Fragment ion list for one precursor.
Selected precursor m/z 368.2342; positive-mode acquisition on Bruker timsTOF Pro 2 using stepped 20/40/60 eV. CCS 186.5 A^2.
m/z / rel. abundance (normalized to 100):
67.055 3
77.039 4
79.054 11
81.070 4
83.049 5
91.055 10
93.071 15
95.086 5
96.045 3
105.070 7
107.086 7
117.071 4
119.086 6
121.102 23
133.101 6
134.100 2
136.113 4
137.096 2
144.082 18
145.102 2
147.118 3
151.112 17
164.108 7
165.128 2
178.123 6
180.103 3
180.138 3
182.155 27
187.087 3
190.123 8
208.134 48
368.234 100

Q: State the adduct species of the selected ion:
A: [M+H]+
Q: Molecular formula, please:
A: C22H29N3O2
Q: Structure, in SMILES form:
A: O=C(NCCc1cccc2[nH]ccc12)N1CC2(CCOCC2)C2CCCC21
